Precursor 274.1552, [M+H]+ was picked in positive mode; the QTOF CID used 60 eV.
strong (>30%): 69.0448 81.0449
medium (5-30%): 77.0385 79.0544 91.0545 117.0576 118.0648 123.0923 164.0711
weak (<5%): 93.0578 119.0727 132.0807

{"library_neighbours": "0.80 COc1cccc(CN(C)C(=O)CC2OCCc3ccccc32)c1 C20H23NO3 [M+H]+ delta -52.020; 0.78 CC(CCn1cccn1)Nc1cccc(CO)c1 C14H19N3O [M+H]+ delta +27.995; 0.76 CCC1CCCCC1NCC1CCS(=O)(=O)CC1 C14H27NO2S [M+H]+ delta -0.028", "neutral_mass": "273.1477", "candidate_formulas": "C15H19N3O2 (+0.7 ppm), C12H20FN3O3 (-3.5 ppm), C10H20ClN7 (+3.9 ppm), C13H18F3N3 (+9.7 ppm); 13 CHNOPSFCl formulas within 10 ppm", "formula": "C15H19N3O2", "fragments": "91.0545 C7H7+, 81.0449 C4H5N2+, 69.0448 C3H5N2+", "groups": "carboxylic acid, aniline nitrogen, benzene ring, pyrazole", "smiles": "Cc1cc(NC(C)CCn2cccn2)cc(C(=O)O)c1"}
